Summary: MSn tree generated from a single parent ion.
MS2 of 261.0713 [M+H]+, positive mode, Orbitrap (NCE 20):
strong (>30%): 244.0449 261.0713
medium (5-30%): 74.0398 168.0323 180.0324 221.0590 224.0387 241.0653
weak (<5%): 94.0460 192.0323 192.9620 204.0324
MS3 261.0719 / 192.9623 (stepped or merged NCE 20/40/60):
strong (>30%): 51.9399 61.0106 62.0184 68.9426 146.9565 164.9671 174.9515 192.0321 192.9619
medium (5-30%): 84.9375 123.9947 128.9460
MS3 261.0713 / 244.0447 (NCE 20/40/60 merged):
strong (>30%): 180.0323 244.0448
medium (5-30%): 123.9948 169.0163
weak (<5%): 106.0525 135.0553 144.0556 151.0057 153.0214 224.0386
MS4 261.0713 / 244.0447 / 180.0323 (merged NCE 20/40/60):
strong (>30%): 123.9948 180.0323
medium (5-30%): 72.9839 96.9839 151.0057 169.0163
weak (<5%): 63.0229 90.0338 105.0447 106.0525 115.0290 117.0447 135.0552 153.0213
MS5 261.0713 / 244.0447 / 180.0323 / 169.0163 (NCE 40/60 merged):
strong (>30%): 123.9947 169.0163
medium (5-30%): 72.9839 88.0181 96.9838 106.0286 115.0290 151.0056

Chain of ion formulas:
C10H12ClF2N4+, minus H3N gives C10H9ClF2N3+, minus C2H2F2 gives C8H7ClN3+
{"formula": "C10H11ClF2N4", "smiles": "Cc1nc(NCC(F)(F)CN)c(Cl)cc1C#N"}
